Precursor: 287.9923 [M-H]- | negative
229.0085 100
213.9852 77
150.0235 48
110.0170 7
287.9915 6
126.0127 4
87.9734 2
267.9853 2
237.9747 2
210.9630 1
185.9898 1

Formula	C9H8FN3O3S2
Groups	methoxy, sulfonamide, benzene ring, aryl fluoride
Smiles	c1(S(=O)(=O)Nc2nncs2)ccc(OC)cc1F
Instrument	Bruker timsTOF Pro 2
Collision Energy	stepped 20/40/60 eV
Ccs	157.8
